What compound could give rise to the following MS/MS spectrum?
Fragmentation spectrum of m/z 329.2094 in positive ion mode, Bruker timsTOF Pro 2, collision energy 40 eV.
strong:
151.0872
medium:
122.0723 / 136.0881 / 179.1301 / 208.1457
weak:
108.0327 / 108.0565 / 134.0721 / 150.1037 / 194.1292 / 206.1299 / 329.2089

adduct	[M+H]+
formula	C17H24N6O
smiles	CC(C)Cc1cc(C(=O)N2CCCN(c3ncccn3)CC2)[nH]n1
